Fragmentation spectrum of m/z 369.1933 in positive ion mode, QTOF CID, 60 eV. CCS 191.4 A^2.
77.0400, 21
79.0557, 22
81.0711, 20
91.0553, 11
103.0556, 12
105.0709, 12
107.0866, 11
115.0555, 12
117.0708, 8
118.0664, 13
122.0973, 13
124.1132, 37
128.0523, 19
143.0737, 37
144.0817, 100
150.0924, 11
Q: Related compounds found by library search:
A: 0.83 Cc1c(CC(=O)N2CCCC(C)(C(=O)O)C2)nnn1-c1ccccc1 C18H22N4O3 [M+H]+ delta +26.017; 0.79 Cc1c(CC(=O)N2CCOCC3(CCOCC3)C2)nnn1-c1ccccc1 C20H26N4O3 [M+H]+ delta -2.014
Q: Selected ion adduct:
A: [M+H]+
Q: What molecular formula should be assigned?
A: C20H24N4O3
Q: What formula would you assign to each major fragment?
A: 144.0817 C10H10N+; 124.1132 C8H14N+; 122.0973 C8H12N+; 118.0664 C8H8N+; 105.0709 C8H9+; 81.0711 C6H9+; 79.0557 C6H7+; 77.0400 C6H5+
Q: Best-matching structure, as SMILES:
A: Cc1c(CC(=O)N2C(C(=O)O)CC3CCCCC32)nnn1-c1ccccc1
